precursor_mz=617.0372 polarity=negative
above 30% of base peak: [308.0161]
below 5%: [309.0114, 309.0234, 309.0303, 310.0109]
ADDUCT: [2M-H]-
FORMULA: C14H12ClNO3S
FRAGMENTS: 308.0161 C14H11ClNO3S-
INSTRUMENT: Bruker timsTOF Pro 2
COLLISION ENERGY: 20 eV
CCS: 234.9
